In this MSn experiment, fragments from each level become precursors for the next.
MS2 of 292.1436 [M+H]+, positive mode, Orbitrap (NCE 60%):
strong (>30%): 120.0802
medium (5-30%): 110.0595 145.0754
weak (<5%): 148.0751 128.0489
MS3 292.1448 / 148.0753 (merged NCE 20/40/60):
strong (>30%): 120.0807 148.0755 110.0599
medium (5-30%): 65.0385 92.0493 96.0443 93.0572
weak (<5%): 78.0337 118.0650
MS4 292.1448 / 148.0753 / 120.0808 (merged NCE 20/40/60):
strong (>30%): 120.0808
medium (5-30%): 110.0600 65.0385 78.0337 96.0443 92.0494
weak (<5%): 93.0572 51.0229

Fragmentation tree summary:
C18H18N3O+, minus C9H8N2 gives C9H10NO+, minus CO gives C8H10N+
Q: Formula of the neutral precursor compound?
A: C18H17N3O
Q: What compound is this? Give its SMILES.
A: O=C(CCCc1ccccn1)Nc1cnc2ccccc2c1
